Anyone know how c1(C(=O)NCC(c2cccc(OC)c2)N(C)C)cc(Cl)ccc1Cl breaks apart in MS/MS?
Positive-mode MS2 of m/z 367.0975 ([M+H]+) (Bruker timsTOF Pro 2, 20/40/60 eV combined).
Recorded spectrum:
108.9844; 43 "C6H2Cl+"
144.9612; 257 "C6H3Cl2+"
172.9570; 1000 "C7H3Cl2O+"
322.0405; 451 "C16H14Cl2NO2+"
367.0985; 52 "C18H21Cl2N2O2+"
